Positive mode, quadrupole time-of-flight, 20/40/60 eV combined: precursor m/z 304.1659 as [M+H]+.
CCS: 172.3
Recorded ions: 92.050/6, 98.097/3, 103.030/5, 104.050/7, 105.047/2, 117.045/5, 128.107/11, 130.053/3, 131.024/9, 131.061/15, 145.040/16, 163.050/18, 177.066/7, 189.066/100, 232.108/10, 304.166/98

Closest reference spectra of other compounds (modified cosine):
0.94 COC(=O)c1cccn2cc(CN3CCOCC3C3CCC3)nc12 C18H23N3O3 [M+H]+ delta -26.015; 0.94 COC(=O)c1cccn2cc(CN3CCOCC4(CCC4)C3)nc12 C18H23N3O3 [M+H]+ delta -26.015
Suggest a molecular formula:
C16H21N3O3
Structure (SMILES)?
COC(=O)c1cccn2cc(CN3CCOC(C)(C)C3)nc12
